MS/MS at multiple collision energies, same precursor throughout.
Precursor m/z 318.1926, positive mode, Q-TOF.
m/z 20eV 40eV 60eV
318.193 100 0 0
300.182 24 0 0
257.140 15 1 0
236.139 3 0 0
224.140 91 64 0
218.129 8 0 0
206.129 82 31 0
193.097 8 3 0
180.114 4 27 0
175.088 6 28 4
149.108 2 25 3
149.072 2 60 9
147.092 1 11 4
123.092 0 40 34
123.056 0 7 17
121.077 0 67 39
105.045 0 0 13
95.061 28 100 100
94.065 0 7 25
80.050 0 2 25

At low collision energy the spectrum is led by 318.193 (C16H24N5O2+); at high energy, 95.061 (C5H7N2+) takes over.
What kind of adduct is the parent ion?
[M+H]+
Formula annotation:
C16H23N5O2
Annotation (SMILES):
N(C)(Cc1c[nH]nc1C)C(=O)c1c2c(nn1C)C(C)OC(C)C2
